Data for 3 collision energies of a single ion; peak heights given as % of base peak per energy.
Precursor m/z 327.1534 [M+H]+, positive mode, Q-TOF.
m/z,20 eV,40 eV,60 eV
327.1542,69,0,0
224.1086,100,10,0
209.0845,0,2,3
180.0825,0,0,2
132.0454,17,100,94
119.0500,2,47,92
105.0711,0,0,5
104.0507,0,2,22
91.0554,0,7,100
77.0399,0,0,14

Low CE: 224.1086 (C15H14NO+) most intense. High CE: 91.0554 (C7H7+) most intense.
{"fragments": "224.1086 C15H14NO+, 132.0454 C8H6NO+, 119.0500 C8H7O+, 104.0507 C7H6N+, 91.0554 C7H7+, 77.0399 C6H5+", "formula": "C19H22N2OS", "smiles": "Cc1ccc(C(=O)Nc2ccccc2CN2CCSCC2)cc1"}
